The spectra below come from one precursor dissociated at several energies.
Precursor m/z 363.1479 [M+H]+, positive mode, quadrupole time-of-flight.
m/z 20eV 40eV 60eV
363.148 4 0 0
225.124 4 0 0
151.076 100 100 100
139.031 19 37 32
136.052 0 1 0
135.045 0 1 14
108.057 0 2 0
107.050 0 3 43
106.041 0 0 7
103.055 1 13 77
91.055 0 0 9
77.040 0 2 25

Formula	C19H23ClN2O3
Smiles	COc1ccc(CNC(=O)CNC(C)c2ccccc2Cl)cc1OC
